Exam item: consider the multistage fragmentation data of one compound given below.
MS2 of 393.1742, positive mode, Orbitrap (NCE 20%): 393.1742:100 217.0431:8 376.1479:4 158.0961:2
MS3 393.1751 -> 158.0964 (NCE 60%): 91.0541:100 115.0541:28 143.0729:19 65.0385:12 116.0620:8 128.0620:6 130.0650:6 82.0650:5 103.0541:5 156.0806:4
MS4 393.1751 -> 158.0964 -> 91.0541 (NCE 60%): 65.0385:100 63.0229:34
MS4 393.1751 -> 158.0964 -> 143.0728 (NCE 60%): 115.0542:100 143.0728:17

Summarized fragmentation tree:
C22H25N4OS+ -(C11H13N3OS)-> C11H12N+ -(C4H5N)-> C7H7+
C22H25N4OS+ -(C11H13N3OS)-> C11H12N+ -(CH3)-> C10H9N+
Q: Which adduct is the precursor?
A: [M+H]+
Q: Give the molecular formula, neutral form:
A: C22H24N4OS
Q: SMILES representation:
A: NCC1CN(Cc2csc(-c3ccc(C(N)=O)cc3)n2)CC1c1ccccc1
